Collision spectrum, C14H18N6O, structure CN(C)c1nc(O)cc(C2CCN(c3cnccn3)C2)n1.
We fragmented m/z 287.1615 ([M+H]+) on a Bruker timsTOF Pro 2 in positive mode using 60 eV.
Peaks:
71.0608 | 100% / 79.0294 | 41% / 81.0452 | 14% / 82.0659 | 25% / 94.0653 | 20% / 108.0554 | 32% / 110.0606 | 27% / 122.0605 | 22% / 157.0638 | 18% / 170.0721 | 25% / 172.0873 | 16% / 180.1140 | 14%
